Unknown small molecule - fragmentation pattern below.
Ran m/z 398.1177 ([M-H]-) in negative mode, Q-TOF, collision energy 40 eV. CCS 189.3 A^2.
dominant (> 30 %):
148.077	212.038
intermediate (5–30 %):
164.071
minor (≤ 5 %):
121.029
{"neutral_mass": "399.1253", "precursor_ion": "C20H20N3O4S-", "fragments": "212.038 C9H10NO3S-; 148.077 C9H10NO-", "formula": "C20H21N3O4S", "rdbe": "12", "groups": "amide; aniline nitrogen; sulfonamide; benzene ring; pyridine", "smiles": "CCc1cc(=O)c2cc(NS(=O)(=O)c3cccc(C(=O)N(C)C)c3)ccc2[nH]1"}
